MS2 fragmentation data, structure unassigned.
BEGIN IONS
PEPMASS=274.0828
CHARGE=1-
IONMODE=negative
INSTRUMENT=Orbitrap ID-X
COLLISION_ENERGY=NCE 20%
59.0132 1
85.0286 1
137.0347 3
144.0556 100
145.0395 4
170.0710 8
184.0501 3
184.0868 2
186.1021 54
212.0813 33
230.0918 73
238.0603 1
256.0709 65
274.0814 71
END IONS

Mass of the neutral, [M-H]- basis: 274.0828 + 1.0073 = 275.0901 Da
Even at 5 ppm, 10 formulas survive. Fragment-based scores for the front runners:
C10H17ClF3NO2 +0.3 ppm, 19%
C11H15F2N3OS -1.1 ppm, 64%
C13H13N3O4 -1.9 ppm, 100%
C14H14FN3S +3.0 ppm, 47%
Second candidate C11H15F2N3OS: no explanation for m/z 230.0918. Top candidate C13H13N3O4: C12H12N3O2-.
C13H13N3O4 is favoured by the fragmentation data (-1.9 ppm; RDBE 9).
Diagnostic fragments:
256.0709 C13H10N3O3-, loss of water (H2O)
230.0918 C12H12N3O2-, loss of carbon dioxide (CO2)
212.0813 C12H10N3O-, loss of CH2O3
186.1021 C11H12N3-, loss of C2O4
144.0556 C8H6N3-, loss of C5H6O4
Proposed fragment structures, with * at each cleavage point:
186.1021 *CCC(*)Nc1ncnc2ccccc12
144.0556 *Nc1ncnc2ccccc12
Pretty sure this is O=C(O)CCC(Nc1ncnc2ccccc12)C(=O)O - formula checks out as C13H13N3O4.
